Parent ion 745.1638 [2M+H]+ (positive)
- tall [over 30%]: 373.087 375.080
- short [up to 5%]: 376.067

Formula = C18H14ClFN4O2
Instrument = Bruker timsTOF Pro 2
Collision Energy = 20 eV
Ccs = 262.8
